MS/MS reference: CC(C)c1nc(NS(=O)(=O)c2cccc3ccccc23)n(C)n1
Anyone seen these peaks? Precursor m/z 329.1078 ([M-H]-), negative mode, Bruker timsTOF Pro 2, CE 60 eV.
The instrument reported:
95.037 | 128 (C3H3N4-); 110.073 | 221 (C5H8N3-); 115.055 | 49; 121.053 | 257 (C5H5N4-); 124.076 | 535; 127.055 | 831 (C10H7-); 137.083 | 479 (C6H9N4-); 138.091 | 111; 139.099 | 330 (C6H11N4-); 142.067 | 114; 143.050 | 670; 167.061 | 1000; 191.019 | 61 (C10H7O2S-); 193.078 | 51; 206.060 | 115; 231.024 | 238; 233.083 | 191; 249.114 | 432; 313.075 | 189 (C15H13N4O2S-)
Collision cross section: 175.9
